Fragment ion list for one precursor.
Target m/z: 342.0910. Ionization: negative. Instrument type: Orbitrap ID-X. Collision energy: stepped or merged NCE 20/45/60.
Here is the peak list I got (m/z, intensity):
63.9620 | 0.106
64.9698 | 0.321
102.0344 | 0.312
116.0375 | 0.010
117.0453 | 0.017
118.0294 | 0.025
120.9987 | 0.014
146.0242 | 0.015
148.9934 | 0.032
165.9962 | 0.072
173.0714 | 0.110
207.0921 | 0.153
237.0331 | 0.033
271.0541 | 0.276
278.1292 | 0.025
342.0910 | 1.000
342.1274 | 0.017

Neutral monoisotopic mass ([M-H]-): 342.0910 + 1.0073 = 343.0983 Da
Within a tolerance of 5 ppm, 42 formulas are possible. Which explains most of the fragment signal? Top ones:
C11H18N7O2PS +0.7 ppm, 96%
C10H14FN9O2S +2.2 ppm, 96%
C17H17N3O3S -2.3 ppm, 100%
Formula C17H17N3O3S matches the most product ion signal (-2.3 ppm, 11 rings plus double bonds).
Proposed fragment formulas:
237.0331 C10H9N2O3S-, loss of C7H7N
173.0714 C10H9N2O-, loss of C7H7NO2S
165.9962 C7H4NO2S-, loss of C10H12N2O
148.9934 C7H3NOS-, loss of C10H13N2O2
64.9698 HO2S-, loss of C17H15N3O
63.9620 O2S-, loss of C17H16N3O
Suggested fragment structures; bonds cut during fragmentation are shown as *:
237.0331 *S(=O)(=O)c1cccc(-c2nnc(CC)o2)c1
173.0714 *c1cccc(-c2nnc(CC)o2)c1
165.9962 *CNS(=O)(=O)c1cccc(*)c1
These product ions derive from CCc1nnc(-c2cccc(S(=O)(=O)NCc3ccccc3)c2)o1, molecular formula C17H17N3O3S.
